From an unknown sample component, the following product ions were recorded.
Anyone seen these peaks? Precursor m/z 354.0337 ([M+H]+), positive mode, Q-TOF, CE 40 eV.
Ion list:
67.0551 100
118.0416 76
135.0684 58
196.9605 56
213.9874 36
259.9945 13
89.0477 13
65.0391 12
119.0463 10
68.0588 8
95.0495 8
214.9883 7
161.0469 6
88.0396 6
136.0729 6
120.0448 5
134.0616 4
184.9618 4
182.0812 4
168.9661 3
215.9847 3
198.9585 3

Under [M+H]+, neutral M equals 354.0337 - 1.0073 = 353.0264 Da.
Elemental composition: C15H16BrNO4, +0.4 ppm, RDBE 8.
My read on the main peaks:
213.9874 C8H9BrNO+, loss of C7H8O3
196.9605 C8H6BrO+, loss of C7H11NO3
135.0684 C8H9NO+, loss of C7H8BrO3
118.0416 C8H6O+, loss of C7H11BrNO3
67.0551 C5H7+, loss of C10H10BrNO4
Suggested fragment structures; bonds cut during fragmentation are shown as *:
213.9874 *NCC(*)Oc1ccc(Br)cc1
196.9605 *CC(*)Oc1ccc(Br)cc1
135.0684 *C(*)CNC(=O)C1CC=CC1
67.0551 *C1CC=CC1
Solution: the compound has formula C15H16BrNO4 and SMILES O=C(NCC(Oc1ccc(Br)cc1)C(=O)O)C1CC=CC1.
